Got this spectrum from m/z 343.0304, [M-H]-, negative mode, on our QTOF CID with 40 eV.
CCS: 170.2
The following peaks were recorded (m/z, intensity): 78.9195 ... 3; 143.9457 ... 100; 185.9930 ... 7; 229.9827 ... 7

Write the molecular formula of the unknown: C13H17BrN2O4. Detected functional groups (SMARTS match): carboxylic acid, amide, morpholine, aryl bromide. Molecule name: 4-[4-bromo-1-(propan-2-yl)-1H-pyrrole-2-carbonyl]morpholine-3-carboxylic acid. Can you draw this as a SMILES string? CC(C)n1cc(Br)cc1C(=O)N1CCOCC1C(=O)O.
